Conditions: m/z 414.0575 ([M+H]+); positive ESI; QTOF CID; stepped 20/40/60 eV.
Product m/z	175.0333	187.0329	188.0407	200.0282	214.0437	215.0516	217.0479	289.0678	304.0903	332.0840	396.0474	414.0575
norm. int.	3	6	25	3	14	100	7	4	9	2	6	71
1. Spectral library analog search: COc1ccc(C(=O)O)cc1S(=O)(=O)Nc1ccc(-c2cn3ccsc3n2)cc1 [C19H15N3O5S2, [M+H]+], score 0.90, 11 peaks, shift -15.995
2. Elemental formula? C19H15N3O4S2
3. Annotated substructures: carboxylic acid; aniline nitrogen; sulfonamide; benzene ring; imidazole; thiazole
4. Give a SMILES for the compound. Cc1ccc(C(=O)O)cc1S(=O)(=O)Nc1ccc(-c2cn3ccsc3n2)cc1
